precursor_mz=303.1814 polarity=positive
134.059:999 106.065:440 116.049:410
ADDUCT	[M+H]+
NEUTRAL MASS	302.1743
FORMULA	C16H22N4O2
GROUPS	amide; aniline nitrogen; urea; benzene ring; piperidine
SMILES	N1CCN(C2CCN(C(=O)c3ccccc3NC)CC2)C1=O
NAME	1-{1-[2-(methylamino)benzoyl]piperidin-4-yl}imidazolidin-2-one
INSTRUMENT	Orbitrap ID-X
COLLISION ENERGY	NCE 60%
